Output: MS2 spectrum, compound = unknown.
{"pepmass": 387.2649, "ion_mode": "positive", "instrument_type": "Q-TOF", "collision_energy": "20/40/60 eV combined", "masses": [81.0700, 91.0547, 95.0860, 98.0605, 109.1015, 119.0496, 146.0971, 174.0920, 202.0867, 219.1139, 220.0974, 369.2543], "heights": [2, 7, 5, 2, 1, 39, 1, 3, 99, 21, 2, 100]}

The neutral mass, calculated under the [M+H]+ assumption, is 387.2649 - 1.0073 = 386.2576 Da.
For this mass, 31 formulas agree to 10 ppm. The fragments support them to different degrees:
C16H34N8OS 0.0 ppm, 99%
C23H34N2O3 +1.8 ppm, 100%
C19H30N8O +8.7 ppm, 92%
Fragment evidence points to C23H34N2O3; deviation +1.8 ppm, 8 rings plus double bonds.
The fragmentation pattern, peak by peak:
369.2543 C23H33N2O2+, loss of water (H2O)
219.1139 C12H15N2O2+, loss of C11H20O
202.0867 C12H12NO2+, loss of C11H23NO
174.0920 C11H12NO+, loss of C12H23NO2
119.0496 C8H7O+, loss of C15H28N2O2
95.0860 C7H11+, loss of C16H24N2O3
91.0547 C7H7+, loss of C16H28N2O3; benzyl/tropylium
Q: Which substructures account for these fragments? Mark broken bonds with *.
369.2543 *C1(CNC(=O)c2cccc(CN3CCCC3=O)c2)CCC(C(C)(C)C)CC1
219.1139 *NC(=O)c1cccc(CN2CCCC2=O)c1
202.0867 *C(=O)c1cccc(CN2CCCC2=O)c1
174.0920 *c1cccc(CN2CCCC2=O)c1
Conclusion: N-[(4-tert-butyl-1-hydroxycyclohexyl)methyl]-3-[(2-oxopyrrolidin-1-yl)methyl]benzamide, C23H34N2O3, C(c1cccc(C(=O)NCC2(O)CCC(C(C)(C)C)CC2)c1)N1CCCC1=O.
